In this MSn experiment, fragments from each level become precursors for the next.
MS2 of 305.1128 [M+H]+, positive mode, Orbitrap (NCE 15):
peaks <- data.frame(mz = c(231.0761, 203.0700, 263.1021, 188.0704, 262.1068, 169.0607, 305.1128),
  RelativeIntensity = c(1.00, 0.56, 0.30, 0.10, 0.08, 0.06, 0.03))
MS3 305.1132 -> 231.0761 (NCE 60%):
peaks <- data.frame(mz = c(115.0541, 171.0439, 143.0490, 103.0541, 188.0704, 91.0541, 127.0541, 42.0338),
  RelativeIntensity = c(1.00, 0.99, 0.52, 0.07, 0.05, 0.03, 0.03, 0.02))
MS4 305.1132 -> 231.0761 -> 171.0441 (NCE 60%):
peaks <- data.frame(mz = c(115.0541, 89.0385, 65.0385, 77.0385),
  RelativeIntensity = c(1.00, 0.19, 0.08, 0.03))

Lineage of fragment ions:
C15H17N2O5+ -(C3H6O2)-> C12H11N2O3+ -(CH4N2O)-> C11H7O2+
Candidate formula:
C15H16N2O5
Compound:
(Chimeric precursor selection)
Tentative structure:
COC(=O)C1C2c3ccccc3OC1(C)NC(=O)N2C(C)=O
